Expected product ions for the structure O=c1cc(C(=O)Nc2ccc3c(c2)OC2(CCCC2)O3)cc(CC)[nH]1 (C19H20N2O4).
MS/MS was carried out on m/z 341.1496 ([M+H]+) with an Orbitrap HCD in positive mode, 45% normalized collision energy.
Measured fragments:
67.054 | 19 C5H7+ / 79.054 | 22 / 81.033 | 6 C5H5O+ / 94.065 | 9 C6H8N+ / 122.060 | 31 C7H8NO+ / 123.068 | 5 C7H9NO+ / 125.071 | 9 C6H9N2O+ / 150.019 | 6 C7H4NO3+ / 150.055 | 100 C8H8NO2+ / 191.095 | 5 C11H13NO2+ / 201.102 | 4 / 229.098 | 42 C13H13N2O2+ / 257.093 | 13 C14H13N2O3+ / 275.104 | 6 C14H15N2O4+ / 341.150 | 5 C19H21N2O4+
